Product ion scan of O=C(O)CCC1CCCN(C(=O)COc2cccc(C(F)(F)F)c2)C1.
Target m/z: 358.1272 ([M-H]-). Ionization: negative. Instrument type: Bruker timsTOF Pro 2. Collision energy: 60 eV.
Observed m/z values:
93.0143 2
121.0084 7
141.0160 7 C7H3F2O-
145.0270 5 C7H4F3-
156.1021 6 C8H14NO2-
161.0219 100 C7H4F3O-
Collision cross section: 191.6
